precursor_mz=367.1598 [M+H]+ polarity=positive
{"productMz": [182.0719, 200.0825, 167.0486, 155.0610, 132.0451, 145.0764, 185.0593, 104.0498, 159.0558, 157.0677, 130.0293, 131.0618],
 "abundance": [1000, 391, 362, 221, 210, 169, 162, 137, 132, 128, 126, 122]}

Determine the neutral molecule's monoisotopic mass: 366.1514
Empirical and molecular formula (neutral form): C20H22N4OS
Peak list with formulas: 200.0825 C11H10N3O+, 185.0593 C10H7N3O+, 182.0719 C11H8N3+, 155.0610 C10H7N2+, 145.0764 C9H9N2+
Can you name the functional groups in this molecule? urea; benzene ring; piperidine; thiophene; pyrazole
Putative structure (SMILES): Cn1cc(NC(=O)N2CCC(c3ccsc3)CC2)c(-c2ccccc2)n1
Instrument: Bruker timsTOF Pro 2
Which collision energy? 60 eV
CCS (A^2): 198.7
